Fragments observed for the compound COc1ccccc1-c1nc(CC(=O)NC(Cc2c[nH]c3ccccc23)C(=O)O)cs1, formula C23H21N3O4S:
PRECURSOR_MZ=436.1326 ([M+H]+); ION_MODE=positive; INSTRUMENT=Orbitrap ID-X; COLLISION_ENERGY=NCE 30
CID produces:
S (>30%): m/z 204.0478; 250.0532; 232.0427; 390.1270
M (5-30%): m/z 203.0703; 204.0731; 159.0917; 188.0707; 436.1326; 372.1165; 206.0635; 249.0691; 232.0683; 259.0534; 231.0650; 169.0761
W (<5%): m/z 307.0748; 289.0642
